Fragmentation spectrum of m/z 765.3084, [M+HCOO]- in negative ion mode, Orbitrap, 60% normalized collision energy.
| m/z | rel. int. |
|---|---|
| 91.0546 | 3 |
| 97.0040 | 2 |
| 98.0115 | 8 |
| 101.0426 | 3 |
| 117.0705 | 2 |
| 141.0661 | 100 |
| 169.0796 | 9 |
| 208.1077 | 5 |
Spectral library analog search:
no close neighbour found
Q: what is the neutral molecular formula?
C37H48N6O5S2
Is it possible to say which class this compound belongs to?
Carboxylic acids and derivatives / Amino acids, peptides, and analogues
SMILES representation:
CC(C)c1nc(CN(C)C(=O)NC(C(=O)NC(Cc2ccccc2)CC(O)C(Cc2ccccc2)NC(=O)OCc2cncs2)C(C)C)cs1
Identify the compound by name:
ritonavir
